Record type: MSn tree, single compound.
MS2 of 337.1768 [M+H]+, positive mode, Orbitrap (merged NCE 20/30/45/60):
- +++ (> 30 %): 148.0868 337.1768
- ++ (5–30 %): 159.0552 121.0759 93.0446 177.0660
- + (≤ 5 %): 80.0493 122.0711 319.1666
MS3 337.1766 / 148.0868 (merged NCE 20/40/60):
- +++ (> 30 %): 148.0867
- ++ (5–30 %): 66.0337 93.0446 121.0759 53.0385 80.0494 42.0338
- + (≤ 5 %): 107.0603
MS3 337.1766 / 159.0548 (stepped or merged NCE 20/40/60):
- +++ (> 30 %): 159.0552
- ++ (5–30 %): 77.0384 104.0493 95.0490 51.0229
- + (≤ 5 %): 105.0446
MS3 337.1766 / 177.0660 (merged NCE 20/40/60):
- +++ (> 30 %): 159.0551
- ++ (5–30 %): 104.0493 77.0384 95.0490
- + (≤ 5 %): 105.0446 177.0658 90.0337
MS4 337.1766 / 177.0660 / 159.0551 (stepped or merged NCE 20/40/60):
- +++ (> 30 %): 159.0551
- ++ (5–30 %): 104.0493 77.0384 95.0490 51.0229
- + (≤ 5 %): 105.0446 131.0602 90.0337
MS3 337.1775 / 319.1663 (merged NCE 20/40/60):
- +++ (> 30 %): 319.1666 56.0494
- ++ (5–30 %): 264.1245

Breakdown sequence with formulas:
C18H21N6O+, minus C10H11N3O gives C8H10N3+
C18H21N6O+, minus C9H14N4 gives C9H7N2O+
C18H21N6O+, minus H2O gives C18H19N6+
Formula: C18H20N6O
Smiles: C1C(N(C)C(=O)c2nn(C)c3ccccc23)CN1c1ccc(C)nn1
Name: N,1-dimethyl-N-[1-(6-methylpyridazin-3-yl)azetidin-3-yl]-1H-indazole-3-carboxamide
